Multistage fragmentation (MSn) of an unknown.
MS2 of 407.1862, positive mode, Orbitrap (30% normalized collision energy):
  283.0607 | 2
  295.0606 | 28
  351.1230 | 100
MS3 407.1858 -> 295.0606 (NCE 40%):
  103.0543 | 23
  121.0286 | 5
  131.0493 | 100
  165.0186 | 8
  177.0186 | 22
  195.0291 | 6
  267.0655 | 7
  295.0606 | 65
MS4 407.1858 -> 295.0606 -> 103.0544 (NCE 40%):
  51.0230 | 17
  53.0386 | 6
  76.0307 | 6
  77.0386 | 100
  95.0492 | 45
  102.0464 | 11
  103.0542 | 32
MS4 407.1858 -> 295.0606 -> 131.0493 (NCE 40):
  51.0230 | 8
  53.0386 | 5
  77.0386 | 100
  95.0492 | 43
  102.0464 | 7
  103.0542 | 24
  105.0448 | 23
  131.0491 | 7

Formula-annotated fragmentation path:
C25H27O5+ -(C8H16)-> C17H11O5+
1. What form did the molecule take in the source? [M+H]+
2. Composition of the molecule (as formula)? C25H26O5
3. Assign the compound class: Phenylpropanoids and polyketides > Isoflavonoids > Isoflav-2-enes
4. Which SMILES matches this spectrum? CC(C)=CCc1cc(-c2coc3c(CC=C(C)C)c(O)cc(O)c3c2=O)ccc1O
5. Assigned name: isolupalbigenin
